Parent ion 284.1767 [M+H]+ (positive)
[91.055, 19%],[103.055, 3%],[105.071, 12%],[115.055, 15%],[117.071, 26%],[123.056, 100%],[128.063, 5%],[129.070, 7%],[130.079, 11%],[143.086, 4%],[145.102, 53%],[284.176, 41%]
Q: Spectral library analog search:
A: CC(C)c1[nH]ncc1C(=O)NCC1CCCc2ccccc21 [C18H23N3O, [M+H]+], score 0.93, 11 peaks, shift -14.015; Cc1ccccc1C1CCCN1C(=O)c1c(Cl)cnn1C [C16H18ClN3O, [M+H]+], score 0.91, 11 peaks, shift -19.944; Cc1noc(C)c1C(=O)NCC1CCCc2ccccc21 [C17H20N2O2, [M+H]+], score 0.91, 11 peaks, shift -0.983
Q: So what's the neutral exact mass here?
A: 283.1685
Q: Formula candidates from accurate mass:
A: C17H21N3O (+3.4 ppm), C11H23F2N3O3 (-4.7 ppm), C9H25N5O3S (+5.7 ppm), C12H21F4N3 (+8.0 ppm); 14 CHNOPSFCl formulas within 10 ppm
Q: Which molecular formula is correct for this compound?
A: C17H21N3O
Q: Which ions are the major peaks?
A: 145.102 C11H13+, 123.056 C6H7N2O+, 117.071 C9H9+, 115.055 C9H7+, 91.055 C7H7+
Q: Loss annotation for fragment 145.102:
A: C6H9N3O
Q: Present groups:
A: amide; benzene ring; pyrazole
Q: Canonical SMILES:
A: Cc1nn(C)cc1C(=O)NCC1CCCc2ccccc21
Q: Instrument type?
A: Bruker timsTOF Pro 2
Q: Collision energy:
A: 20/40/60 eV combined
Q: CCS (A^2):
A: 166.3
